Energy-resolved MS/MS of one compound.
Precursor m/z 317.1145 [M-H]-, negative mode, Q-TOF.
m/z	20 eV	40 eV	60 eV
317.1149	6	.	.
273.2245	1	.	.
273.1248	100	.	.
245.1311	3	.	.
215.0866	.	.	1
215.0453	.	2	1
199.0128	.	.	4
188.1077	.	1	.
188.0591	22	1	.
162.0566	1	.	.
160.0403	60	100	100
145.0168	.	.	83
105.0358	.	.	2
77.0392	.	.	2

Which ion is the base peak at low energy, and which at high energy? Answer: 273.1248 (C15H17N2O3-) and 160.0403 (C9H6NO2-), respectively.
fragments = 273.1248 C15H17N2O3-; 188.0591 C10H8N2O2-; 160.0403 C9H6NO2-; 145.0168 C8H3NO2-
formula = C16H18N2O5
smiles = CC(C)CC(NC(=O)c1ccc2c(c1)C(=O)N(C)C2=O)C(=O)O
